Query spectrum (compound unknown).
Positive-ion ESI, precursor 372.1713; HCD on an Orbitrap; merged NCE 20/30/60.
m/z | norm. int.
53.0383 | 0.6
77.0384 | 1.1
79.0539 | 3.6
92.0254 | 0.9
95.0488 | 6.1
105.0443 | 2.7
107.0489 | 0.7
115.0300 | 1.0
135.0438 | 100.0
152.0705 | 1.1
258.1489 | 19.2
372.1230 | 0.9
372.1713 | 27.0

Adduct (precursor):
[M+H]+
Parent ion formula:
C20H23FN3O3+
For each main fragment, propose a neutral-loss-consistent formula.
258.1489 C16H20NO2+, 135.0438 C8H7O2+, 95.0488 C6H7O+
Formula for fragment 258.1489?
C16H20NO2+
Single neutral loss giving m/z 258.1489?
C4H3FN2O
Anything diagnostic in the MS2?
135.0438 = methylenedioxybenzyl or methoxybenzoyl
What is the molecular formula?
C20H22FN3O3
Total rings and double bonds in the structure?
11
Propose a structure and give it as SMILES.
C1CCC2CN(C(=O)c3ccccc3OC)CC12COc1ncc(F)cn1
